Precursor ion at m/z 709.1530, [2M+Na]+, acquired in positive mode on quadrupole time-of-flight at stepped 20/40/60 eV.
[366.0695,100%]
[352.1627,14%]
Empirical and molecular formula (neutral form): C14H15F2N3O3S
